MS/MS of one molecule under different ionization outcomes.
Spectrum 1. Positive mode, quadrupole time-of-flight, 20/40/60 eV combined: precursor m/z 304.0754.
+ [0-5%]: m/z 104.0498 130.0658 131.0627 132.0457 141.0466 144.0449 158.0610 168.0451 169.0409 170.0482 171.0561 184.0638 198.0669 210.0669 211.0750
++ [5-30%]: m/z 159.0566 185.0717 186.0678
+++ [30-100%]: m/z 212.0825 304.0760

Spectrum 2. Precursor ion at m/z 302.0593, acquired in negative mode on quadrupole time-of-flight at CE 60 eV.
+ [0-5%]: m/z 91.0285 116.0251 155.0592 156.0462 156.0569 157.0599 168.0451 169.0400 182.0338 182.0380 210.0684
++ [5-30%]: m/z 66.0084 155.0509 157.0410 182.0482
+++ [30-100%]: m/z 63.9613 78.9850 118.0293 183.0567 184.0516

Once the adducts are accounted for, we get 303.0681 from 304.0754 as [M+H]+, 303.0666 from 302.0593 as [M-H]-.
FORMULA	C14H13N3O3S
FRAGMENTS	from the [M-H]- precursor, 184.0516 C10H6N3O-; 183.0567 C11H7N2O-; 182.0482 C11H6N2O-; 78.9850 CH3O2S-; 63.9613 O2S-
SMILES	O=S1(=O)CCC(Nc2ncnc3c2oc2ccccc23)C1
